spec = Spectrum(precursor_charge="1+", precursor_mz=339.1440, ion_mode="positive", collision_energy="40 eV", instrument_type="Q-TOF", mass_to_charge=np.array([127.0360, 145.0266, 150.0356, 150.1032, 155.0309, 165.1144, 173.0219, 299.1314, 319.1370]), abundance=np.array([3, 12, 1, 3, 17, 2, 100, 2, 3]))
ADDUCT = [M+H]+
NEUTRAL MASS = 338.1354
CANDIDATE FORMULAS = C16H17F3N4O (+3.8 ppm), C12H22F4O6 (+4.4 ppm), C18H23FO3S (+4.5 ppm); 55 CHNOPSFCl formulas within 10 ppm
FORMULA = C16H17F3N4O
NEUTRAL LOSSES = FH (hydrogen fluoride) to 319.1370
SMILES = Cc1nc(C2CCCN(C(=O)c3ccc(F)c(C(F)F)c3)C2)n[nH]1
NAME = 1-[3-(difluoromethyl)-4-fluorobenzoyl]-3-(5-methyl-1H-1,2,4-triazol-3-yl)piperidine
